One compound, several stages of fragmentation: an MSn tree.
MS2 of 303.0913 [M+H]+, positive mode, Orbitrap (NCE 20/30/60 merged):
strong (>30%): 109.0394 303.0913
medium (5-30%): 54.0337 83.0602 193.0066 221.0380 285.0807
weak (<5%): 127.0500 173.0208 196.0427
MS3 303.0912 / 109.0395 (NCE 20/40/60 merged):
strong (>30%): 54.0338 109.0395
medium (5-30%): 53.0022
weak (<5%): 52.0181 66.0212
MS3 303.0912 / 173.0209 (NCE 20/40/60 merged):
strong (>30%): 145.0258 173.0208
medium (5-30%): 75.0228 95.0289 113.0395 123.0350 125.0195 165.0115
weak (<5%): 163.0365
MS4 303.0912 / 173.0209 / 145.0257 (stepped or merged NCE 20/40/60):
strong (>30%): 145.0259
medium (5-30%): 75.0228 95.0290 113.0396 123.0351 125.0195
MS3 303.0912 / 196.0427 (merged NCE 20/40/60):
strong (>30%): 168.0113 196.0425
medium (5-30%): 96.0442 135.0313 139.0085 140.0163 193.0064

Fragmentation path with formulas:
C14H15N4O2S+, minus C9H10N2OS gives C5H5N2O+
Question: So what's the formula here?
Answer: C14H14N4O2S
Question: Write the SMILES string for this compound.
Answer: CCOc1ccc2nc(NC(=O)c3ccnn3C)sc2c1
